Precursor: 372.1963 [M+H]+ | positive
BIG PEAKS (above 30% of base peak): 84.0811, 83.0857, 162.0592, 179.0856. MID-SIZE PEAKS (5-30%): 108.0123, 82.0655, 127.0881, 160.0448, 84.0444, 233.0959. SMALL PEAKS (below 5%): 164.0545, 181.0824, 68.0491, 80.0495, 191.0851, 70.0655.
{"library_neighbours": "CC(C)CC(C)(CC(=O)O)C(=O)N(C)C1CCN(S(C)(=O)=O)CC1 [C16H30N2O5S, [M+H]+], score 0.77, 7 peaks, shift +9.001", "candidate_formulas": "C16H27FN5O2P (+1.0 ppm), C17H35ClFNS2 (+1.8 ppm), C15H23F2N7O2 (+2.4 ppm), C17H29N3O4S (+3.1 ppm), C13H31FN5O2PS (-8.0 ppm); 56 CHNOPSFCl formulas within 10 ppm", "formula": "C17H29N3O4S", "smiles": "O=C(NCC1CCN(S(C)(=O)=O)C1)C1CN(C(=O)C2CCCCC2)C1", "instrument": "Bruker timsTOF Pro 2", "collision_energy": "60 eV", "ccs": "183.6"}
